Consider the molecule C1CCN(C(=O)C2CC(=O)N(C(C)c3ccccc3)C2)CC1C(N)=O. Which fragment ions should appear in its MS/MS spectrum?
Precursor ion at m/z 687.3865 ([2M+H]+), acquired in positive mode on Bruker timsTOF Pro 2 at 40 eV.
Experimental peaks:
Intense (above 30% of base peak): 240.1345 [C11H18N3O3+]
Moderate (5-30%): 105.0696 [C8H9+] / 211.1091 [C10H15N2O3+] / 223.1082 [C11H15N2O3+] / 344.1965 [C19H26N3O3+]
CCS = 261.9
